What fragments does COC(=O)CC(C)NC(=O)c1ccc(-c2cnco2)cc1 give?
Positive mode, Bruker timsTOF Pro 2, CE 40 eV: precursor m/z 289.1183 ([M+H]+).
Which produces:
**>30%** 89.039 [C7H5+] 172.040 [C10H6NO2+]
**5-30%** 116.050 [C8H6N+] 117.034 144.045 [C9H6NO+]
Ion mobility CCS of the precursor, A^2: 168.6
